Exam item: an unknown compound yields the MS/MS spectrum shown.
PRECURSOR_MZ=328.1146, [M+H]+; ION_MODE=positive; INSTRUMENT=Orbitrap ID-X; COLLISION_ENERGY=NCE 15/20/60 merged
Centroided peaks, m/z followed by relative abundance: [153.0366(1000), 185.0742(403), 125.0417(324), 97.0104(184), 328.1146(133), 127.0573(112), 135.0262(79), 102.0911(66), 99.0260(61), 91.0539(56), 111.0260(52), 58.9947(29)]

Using [M+H]+, the arithmetic 328.1146 - 1.0073 gives 327.1073 Da for M.
Candidate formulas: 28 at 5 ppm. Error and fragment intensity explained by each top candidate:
C14H21N3O2S2 -0.6 ppm, 100%
C11H19F2N3O4S +2.7 ppm, 97%
C9H16F3N7OS -4.9 ppm, 100%
Rather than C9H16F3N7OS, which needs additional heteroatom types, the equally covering C14H21N3O2S2 is selected (-0.6 ppm, RDBE 6).
Working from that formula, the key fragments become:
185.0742 C8H13N2OS+, loss of C6H9NOS
153.0366 C8H9OS+, loss of C6H13N3OS
135.0262 C8H7S+, loss of C6H15N3O2S
127.0573 C7H11S+, loss of C7H11N3O2S
125.0417 C7H9S+, loss of C7H13N3O2S
102.0911 C5H12NO+, loss of C9H10N2OS2
97.0104 C5H5S+, loss of C9H17N3O2S
We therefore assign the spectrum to CCc1c(C(=O)NNC(=S)NCC2CCCO2)csc1C, a compound of formula C14H21N3O2S2.
